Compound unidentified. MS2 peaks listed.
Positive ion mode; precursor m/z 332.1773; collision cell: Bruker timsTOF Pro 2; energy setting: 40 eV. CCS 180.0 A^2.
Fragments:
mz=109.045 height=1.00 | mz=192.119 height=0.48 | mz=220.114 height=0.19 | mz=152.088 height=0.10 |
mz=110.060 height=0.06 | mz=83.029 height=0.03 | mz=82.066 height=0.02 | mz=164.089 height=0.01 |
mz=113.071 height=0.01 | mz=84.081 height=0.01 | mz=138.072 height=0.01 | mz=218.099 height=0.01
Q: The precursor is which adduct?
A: [M+H]+
Q: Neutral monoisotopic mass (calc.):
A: 331.1696
Q: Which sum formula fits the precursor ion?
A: C18H23FN3O2+
Q: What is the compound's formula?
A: C18H22FN3O2
Q: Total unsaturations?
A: 9
Q: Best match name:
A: 1-[(3-fluorophenyl)methyl]-N-[(5-methyl-1,2-oxazol-3-yl)methyl]piperidine-3-carboxamide
Q: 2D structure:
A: Cc1cc(CNC(=O)C2CCCN(Cc3cccc(F)c3)C2)no1
